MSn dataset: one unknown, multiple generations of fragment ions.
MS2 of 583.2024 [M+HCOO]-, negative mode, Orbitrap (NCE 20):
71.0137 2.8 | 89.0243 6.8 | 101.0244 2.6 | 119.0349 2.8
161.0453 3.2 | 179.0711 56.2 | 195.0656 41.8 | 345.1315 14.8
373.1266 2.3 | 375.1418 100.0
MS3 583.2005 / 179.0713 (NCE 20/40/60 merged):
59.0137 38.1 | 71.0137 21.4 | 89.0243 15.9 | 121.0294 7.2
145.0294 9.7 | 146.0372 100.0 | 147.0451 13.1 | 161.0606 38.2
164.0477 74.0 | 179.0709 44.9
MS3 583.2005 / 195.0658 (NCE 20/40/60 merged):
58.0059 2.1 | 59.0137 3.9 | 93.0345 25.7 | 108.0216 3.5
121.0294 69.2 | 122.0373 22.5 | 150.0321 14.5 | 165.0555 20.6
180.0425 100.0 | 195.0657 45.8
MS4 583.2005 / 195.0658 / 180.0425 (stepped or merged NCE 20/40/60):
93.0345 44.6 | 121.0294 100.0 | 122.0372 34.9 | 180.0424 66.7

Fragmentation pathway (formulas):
C27H35O14-, minus C17H24O11 gives C10H11O3-
C27H35O14-, minus C17H24O10 gives C10H11O4-, minus CH3 gives C9H8O4-
Composition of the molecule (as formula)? C26H34O12. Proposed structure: COc1cc(CC2(O)COC(c3ccc(OC4OC(CO)C(O)C(O)C4O)c(OC)c3)C2CO)ccc1O. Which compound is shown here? Olivil 4'-O-beta-D-glucopyranoside.
